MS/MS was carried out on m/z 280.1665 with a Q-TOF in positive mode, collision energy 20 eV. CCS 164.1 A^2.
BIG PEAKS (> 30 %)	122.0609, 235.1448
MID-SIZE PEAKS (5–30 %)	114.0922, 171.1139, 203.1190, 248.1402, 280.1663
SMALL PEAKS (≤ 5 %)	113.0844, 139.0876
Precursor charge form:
[M+H]+
State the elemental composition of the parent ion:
C14H22N3O3+
Fragment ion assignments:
248.1402 C13H18N3O2+, 235.1448 C13H19N2O2+, 203.1190 C12H15N2O+, 171.1139 C8H15N2O2+, 122.0609 C7H8NO+, 114.0922 C6H12NO+
What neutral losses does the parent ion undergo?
CH4O (methanol) to 248.1402; CH3NO (formamide (or NH3 + CO)) to 235.1448
State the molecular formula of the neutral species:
C14H21N3O3
Total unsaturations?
6
Give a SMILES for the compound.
COCC1(C(N)=O)CCCN1Cc1ncc(C2CC2)o1
Compound:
1-[(5-cyclopropyl-1,3-oxazol-2-yl)methyl]-2-(methoxymethyl)pyrrolidine-2-carboxamide
